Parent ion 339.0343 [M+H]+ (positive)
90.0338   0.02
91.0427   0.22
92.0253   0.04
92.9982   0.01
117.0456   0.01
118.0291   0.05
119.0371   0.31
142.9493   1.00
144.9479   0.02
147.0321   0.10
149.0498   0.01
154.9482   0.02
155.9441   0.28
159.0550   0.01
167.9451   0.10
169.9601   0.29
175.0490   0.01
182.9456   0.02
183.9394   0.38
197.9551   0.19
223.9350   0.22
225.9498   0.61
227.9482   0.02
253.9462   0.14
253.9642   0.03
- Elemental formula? C14H15BrN2O3
- Compound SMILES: C=C(C)CN(C)C(=O)c1cc2c(cc1Br)NC(=O)CO2
- Instrument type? Bruker timsTOF Pro 2
- Collision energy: 60 eV
- Collision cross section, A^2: 167.2
